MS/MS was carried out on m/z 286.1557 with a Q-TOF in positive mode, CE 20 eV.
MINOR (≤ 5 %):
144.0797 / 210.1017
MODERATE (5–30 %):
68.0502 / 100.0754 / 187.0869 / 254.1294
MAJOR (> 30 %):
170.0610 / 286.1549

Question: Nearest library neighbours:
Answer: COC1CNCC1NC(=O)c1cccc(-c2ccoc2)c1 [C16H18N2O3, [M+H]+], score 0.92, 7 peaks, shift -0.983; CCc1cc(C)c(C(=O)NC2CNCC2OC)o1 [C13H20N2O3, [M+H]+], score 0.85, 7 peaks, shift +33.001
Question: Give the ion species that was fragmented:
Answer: [M+H]+
Question: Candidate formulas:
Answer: C10H25Cl2N5 (-1.0 ppm), C13H20FN3O3 (-1.6 ppm), C16H19N3O2 (+2.4 ppm), C13H23N3O2S (-9.4 ppm), C9H24FN5S2 (+9.5 ppm); 20 CHNOPSFCl formulas within 10 ppm
Question: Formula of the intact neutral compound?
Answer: C16H19N3O2
Question: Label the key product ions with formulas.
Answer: 254.1294 C15H16N3O+; 187.0869 C11H11N2O+; 170.0610 C11H8NO+
Question: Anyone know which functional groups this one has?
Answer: amide, methoxy, secondary amine, benzene ring, pyridine, pyrrolidine
Question: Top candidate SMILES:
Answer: COC1CNCC1NC(=O)c1ccc2nc(C)ccc2c1
